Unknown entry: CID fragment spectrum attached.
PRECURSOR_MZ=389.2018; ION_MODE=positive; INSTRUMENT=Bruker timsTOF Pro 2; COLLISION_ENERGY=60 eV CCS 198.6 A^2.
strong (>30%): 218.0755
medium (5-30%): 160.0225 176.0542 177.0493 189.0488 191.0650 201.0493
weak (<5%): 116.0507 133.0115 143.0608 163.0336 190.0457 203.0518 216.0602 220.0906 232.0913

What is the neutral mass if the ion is [M+H]+? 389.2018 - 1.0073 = 388.1945 Da.
Candidate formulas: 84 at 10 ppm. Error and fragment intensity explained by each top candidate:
C20H28N4O2S +3.2 ppm, 100%
C12H24N10O5 +3.6 ppm, 98%
C19H30ClFN2O3 +4.2 ppm, 83%
C10H26F2N10O2S +4.2 ppm, 77%
C18H30FN2O4P +4.6 ppm, 84%
Fragment-based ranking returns C20H28N4O2S; error = +3.2 ppm, RDBE = 9.
With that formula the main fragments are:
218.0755 C11H12N3S+, loss of C9H17NO2
201.0493 C11H9N2S+, loss of C9H20N2O2
191.0650 C10H11N2S+, loss of C10H18N2O2
189.0488 C10H9N2S+, loss of C10H20N2O2
Annotated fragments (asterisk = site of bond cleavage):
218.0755 *Cc1nc(N)c2c3c(sc2n1)CCCC3
201.0493 *Cc1nc(*)c2c3c(sc2n1)CCCC3
191.0650 *c1nc(*)c2c3c(sc2n1)CCCC3
189.0488 *c1nc(*)c2c3c(sc2n1)CCCC3
Confirmed: Nc1nc(CN2CCOC3(CCOCC3)CC2)nc2sc3c(c12)CCCC3 (C20H28N4O2S).
